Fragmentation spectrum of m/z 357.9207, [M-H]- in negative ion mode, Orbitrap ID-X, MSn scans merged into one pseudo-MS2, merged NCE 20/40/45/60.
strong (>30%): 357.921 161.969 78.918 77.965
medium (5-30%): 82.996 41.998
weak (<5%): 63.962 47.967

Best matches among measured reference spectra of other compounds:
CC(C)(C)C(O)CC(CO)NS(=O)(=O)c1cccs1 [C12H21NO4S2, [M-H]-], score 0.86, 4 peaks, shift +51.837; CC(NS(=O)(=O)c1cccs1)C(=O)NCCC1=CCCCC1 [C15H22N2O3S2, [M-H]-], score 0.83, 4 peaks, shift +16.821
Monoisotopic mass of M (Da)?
358.9285
Molecular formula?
C12H10BrNO3S2
Formula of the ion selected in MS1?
C12H9BrNO3S2-
From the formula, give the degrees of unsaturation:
8
Functional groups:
amide, sulfonamide, benzene ring, thiophene, aryl bromide
Deduced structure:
O=C(Cc1ccc(Br)cc1)NS(=O)(=O)c1cccs1
